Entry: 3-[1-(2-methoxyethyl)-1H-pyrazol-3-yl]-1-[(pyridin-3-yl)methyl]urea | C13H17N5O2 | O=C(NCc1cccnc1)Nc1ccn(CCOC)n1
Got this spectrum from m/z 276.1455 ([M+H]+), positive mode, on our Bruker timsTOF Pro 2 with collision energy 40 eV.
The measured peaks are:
# HIGH [over 30%]
92.0499	135.0556
# MID [5 to 30%]
80.0501	109.0765	110.0723	136.0520	142.0978	168.0770
